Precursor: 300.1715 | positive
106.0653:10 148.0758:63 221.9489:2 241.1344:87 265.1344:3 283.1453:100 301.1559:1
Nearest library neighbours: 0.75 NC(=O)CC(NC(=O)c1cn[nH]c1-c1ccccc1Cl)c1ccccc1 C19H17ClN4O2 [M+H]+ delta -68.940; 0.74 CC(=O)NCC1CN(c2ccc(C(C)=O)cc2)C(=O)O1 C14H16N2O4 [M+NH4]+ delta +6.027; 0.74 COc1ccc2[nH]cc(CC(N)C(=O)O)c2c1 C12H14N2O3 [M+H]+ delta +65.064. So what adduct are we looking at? [M+NH4]+. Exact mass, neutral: 282.1368. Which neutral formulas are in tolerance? C12H21F3N2S (-0.3 ppm), C9H20ClFN6O (+2.0 ppm), C8H20FN6O2P (+2.6 ppm), C17H18N2O2 (+3.0 ppm), C16H23ClO2 (-3.5 ppm); 11 CHNOPSFCl formulas within 5 ppm. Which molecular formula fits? C17H18N2O2. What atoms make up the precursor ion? C17H22N3O2+. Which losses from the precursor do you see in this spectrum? H3N (ammonia from the adduct) to 283.1453. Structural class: Diphenylmethanes. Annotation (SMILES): c1cc(Cc2ccc(NC(C)=O)cc2)ccc1NC(C)=O. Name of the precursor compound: 4',4''-Methylenebis(acetanilide). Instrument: Orbitrap ID-X. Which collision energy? NCE 15%.
